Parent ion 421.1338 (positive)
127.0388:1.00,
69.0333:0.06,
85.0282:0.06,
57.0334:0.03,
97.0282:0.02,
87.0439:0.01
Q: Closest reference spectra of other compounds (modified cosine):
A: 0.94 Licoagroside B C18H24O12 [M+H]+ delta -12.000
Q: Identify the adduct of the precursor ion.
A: [M+H]+
Q: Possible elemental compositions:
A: C17H24O12 (-0.6 ppm), C10H20F4N10S2 (+3.6 ppm), C13H24Cl2F6N4 (-4.0 ppm), C10H20F3N8O5P (+4.5 ppm); 109 CHNOPSFCl formulas within 5 ppm
Q: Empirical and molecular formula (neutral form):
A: C17H24O12
Q: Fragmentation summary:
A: 127.0388 C6H7O3+, 85.0282 C4H5O2+, 69.0333 C4H5O+
Q: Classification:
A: Carbohydrates and carbohydrate conjugates
Q: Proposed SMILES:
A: O=c1ccoc(C)c1OC1OC(COC2OCC(O)(CO)C2O)C(O)C(O)C1O
Q: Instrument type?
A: Orbitrap ID-X
Q: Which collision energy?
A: NCE 60
